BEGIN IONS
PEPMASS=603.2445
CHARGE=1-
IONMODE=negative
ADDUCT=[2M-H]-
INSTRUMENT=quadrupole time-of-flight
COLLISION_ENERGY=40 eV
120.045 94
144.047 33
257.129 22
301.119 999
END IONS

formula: C16H18N2O4
fragments: 301.119 C16H17N2O4-; 144.047 C9H6NO-; 120.045 C7H6NO-
groups: carboxylic acid; amide; benzene ring
smiles: CC(C)(C)C(NC(=O)c1coc(-c2ccccc2)n1)C(=O)O
